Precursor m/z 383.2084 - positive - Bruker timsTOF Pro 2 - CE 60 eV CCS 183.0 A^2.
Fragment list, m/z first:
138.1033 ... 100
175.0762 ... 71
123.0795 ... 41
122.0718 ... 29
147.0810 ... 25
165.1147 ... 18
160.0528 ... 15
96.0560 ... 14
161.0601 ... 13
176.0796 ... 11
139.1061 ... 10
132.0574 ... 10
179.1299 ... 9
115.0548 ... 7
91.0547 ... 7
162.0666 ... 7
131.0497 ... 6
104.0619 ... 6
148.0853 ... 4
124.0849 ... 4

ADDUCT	[M+H]+
FORMULA	C21H26N4O3
SMILES	COc1ccc2c(CC(=O)N3CCn4c(C(C)C)nnc4C3C)coc2c1C
